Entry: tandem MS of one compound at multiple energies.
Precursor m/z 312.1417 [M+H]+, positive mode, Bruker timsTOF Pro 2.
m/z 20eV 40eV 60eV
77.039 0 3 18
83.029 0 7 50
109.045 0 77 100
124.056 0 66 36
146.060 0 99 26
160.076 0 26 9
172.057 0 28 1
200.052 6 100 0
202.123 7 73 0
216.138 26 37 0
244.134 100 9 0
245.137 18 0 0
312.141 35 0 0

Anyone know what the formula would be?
C16H19F2NO3
What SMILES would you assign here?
CCC1(CC)CC(=O)N(c2cccc(OC(F)F)c2C)C1=O
